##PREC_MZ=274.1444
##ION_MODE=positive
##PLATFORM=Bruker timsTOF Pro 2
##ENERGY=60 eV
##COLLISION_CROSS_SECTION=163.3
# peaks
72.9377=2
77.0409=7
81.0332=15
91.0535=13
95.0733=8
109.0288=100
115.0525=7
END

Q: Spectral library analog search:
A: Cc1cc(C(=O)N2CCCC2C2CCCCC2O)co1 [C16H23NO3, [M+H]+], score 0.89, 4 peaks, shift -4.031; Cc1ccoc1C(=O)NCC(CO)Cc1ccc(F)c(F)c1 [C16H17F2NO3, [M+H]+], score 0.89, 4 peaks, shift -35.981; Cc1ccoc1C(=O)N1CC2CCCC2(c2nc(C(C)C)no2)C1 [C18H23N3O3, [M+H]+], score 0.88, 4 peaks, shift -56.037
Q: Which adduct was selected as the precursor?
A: [M+H-H2O]+
Q: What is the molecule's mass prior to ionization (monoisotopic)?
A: 291.1471
Q: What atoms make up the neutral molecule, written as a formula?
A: C16H21NO4
Q: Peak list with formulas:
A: 109.0288 C6H5O2+, 95.0733 C6H9N+, 91.0535 C7H7+, 81.0332 C5H5O+
Q: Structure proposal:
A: O=C(O)Cc1occc1C(=O)N1CCC2(CCCCC2)C1
